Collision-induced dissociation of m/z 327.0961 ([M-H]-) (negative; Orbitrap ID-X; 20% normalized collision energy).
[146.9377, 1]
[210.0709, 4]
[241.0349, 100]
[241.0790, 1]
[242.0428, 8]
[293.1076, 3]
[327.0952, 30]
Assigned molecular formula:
C18H17FN2OS
Write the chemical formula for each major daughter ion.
210.0709 C14H9FN-
Suggested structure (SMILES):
CC(=O)NCCSc1c(-c2ccc(F)cc2)[nH]c2ccccc12
